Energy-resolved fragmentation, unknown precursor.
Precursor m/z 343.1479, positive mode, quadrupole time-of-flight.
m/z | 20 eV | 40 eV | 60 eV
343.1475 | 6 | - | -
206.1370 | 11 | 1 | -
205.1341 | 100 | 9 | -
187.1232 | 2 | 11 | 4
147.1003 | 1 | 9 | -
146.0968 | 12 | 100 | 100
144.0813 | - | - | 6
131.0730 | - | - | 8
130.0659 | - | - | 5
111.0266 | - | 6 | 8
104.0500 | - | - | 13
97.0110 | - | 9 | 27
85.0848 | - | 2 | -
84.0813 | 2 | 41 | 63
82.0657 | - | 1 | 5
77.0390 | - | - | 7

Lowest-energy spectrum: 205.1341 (C12H17N2O+) on top. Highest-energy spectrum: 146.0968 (C10H12N+) on top.
By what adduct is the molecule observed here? [M+H]+
What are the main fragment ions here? 205.1341 C12H17N2O+; 187.1232 C12H15N2+; 146.0968 C10H12N+; 104.0500 C7H6N+; 97.0110 C5H5S+; 84.0813 C5H10N+
Which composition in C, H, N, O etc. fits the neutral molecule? C19H22N2O2S
Report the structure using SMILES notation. s1ccc(CCC(=O)N(C)C2CCCN(c3ccccc3)C2=O)c1
